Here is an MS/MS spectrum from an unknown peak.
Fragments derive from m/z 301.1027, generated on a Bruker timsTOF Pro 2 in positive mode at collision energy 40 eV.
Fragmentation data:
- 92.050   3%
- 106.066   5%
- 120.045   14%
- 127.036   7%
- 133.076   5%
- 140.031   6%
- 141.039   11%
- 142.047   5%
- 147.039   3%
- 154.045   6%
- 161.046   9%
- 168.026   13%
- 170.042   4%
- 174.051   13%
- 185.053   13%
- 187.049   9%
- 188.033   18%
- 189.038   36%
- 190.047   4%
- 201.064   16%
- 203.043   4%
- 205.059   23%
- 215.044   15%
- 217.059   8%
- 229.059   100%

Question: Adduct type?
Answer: [M+H]+
Question: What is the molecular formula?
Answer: C11H11F3N6O
Question: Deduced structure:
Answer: Cn1nnc(Cn2nc(C3CC3)cc(C(F)(F)F)c2=O)n1
